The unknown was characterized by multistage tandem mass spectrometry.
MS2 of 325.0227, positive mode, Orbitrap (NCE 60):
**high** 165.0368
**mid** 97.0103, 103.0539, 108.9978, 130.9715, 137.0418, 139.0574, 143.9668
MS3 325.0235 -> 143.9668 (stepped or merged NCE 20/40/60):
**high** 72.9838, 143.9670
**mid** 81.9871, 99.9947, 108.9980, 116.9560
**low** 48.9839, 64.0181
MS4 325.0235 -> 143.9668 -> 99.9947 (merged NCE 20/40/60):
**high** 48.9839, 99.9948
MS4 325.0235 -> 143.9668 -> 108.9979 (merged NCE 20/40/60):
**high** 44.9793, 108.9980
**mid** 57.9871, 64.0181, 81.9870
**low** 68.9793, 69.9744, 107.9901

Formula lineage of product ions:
C14H14ClN2OS2+ -(C9H11NOS)-> C5H3ClNS+ -(CS)-> C4H3ClN+
C14H14ClN2OS2+ -(C9H11NOS)-> C5H3ClNS+ -(Cl)-> C5H3NS+
- Adduct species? [M+H]+
- Best-fit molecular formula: C14H13ClN2OS2
- Structure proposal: O=C(NN=Cc1ccc(Cl)s1)c1csc2c1CCCC2
- Which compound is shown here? N'-[(5-chloro-2-thienyl)methylene]-4,5,6,7-tetrahydro-1-benzothiophene-3-carbohydrazide
